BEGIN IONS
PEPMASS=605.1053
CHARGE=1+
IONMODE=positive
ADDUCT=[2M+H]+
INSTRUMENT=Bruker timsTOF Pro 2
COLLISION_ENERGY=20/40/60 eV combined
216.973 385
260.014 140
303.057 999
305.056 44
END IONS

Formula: C12H15ClN2O3S
Precursor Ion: C24H31Cl2N4O6S2+
Fragments: 260.014 C10H11ClNO3S+, 216.973 C8H6ClO3S+
Smiles: CS(=O)(=O)c1ccc(Cl)c(C(=O)N2CCNCC2)c1
